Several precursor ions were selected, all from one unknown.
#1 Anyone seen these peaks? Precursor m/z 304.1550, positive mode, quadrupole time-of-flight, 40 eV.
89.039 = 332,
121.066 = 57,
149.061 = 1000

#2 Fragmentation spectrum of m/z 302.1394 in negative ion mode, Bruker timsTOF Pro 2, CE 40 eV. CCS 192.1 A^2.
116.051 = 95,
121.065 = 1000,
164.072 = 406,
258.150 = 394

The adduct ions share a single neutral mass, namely 303.1477 from 304.1550 as [M+H]+; 303.1467 from 302.1394 as [M-H]-.
FORMULA	C17H21NO4
FRAGMENTS	from the [M-H]- precursor, 258.150 C16H20NO2-, 164.072 C9H10NO2-, 121.065 C8H9O-, 116.051 C8H6N-
SMILES	COCc1ccc(C(=O)N2CC3CCCC3(C(=O)O)C2)cc1
